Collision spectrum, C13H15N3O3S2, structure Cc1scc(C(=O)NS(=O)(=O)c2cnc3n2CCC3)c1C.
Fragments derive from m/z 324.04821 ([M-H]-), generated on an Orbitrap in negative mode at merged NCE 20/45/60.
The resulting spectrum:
324.04706 999 C13H14N3O3S2-
95.02454 225
111.02680 193 C6H7S-
107.06111 66 C6H7N2-
171.02259 60 C6H7N2O2S-
105.04534 56 C6H5N2-
70.99565 51
41.99807 47 CNO-
212.01230 42 C7H6N3O3S-
63.96195 37 O2S-
186.03357 21 C6H8N3O2S-
96.00349 21 C5H4S-
